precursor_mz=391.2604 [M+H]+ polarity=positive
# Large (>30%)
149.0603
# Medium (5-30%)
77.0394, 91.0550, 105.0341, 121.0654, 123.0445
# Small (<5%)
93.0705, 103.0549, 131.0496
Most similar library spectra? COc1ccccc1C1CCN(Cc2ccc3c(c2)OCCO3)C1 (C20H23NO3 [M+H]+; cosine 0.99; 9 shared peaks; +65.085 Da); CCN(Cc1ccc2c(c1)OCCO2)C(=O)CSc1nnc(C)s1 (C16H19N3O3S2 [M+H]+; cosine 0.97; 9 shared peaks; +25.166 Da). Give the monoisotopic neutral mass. 390.2519. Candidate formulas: C22H34N2O4 (+3.2 ppm), C19H38N2O4S (-5.4 ppm), C27H34O2 (-7.1 ppm); 36 CHNOPSFCl formulas within 10 ppm. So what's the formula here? C22H34N2O4. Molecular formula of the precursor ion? C22H35N2O4+. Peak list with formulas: 149.0603 C9H9O2+, 123.0445 C7H7O2+, 121.0654 C8H9O+. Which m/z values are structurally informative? 91.0550 = benzyl/tropylium; 77.0394 = phenyl. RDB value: 7. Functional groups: amide, tertiary amine, benzene ring, morpholine. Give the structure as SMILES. C(NC(=O)C(CC)(CC)CC)C1COCCN1Cc1ccc2c(c1)OCCO2. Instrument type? Bruker timsTOF Pro 2. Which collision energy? 60 eV. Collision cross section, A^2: 196.9.
